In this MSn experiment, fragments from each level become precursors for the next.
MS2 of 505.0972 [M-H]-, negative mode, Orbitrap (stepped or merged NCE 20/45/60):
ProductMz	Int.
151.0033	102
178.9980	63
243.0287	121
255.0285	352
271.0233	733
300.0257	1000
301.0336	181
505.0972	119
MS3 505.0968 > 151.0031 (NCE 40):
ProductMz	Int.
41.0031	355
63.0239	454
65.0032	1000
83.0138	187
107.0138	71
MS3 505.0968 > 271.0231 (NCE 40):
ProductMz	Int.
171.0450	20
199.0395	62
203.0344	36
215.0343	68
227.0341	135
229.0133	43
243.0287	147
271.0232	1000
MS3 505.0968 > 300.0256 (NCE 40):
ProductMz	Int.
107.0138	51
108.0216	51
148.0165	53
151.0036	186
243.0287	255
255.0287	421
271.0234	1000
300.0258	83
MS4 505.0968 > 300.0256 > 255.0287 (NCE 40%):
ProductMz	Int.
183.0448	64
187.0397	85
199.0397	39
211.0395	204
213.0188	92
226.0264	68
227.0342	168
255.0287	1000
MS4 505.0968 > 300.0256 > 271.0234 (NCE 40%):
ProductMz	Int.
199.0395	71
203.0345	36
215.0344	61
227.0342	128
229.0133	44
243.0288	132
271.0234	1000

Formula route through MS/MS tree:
C23H21O13- -(C16H18O9)-> C7H3O4-
C23H21O13- -(C9H14O7)-> C14H7O6-
C23H21O13- -(C8H13O6)-> C15H8O7- -(CHO2)-> C14H7O5-
C23H21O13- -(C8H13O6)-> C15H8O7- -(CHO)-> C14H7O6-
{"formula": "C23H22O13", "class": "Flavonoid glycosides", "smiles": "CC(=O)OCC1OC(Oc2c(-c3ccc(O)c(O)c3)oc3cc(O)cc(O)c3c2=O)C(O)C(O)C1O"}
